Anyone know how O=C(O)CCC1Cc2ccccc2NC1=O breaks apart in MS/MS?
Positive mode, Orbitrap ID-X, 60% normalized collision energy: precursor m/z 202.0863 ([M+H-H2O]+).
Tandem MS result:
# w, ≤ 5 %
69.034 [C4H5O+], 117.058 [C8H7N+], 131.073 [C9H9N+], 146.097 [C10H12N+]
# m, 5–30 %
95.049 [C6H7O+], 104.050 [C7H6N+], 118.066 [C8H8N+], 128.050 [C9H6N+], 130.066 [C9H8N+], 133.053 [C8H7NO+]
# s, > 30 %
132.045 [C8H6NO+], 146.061 [C9H8NO+]
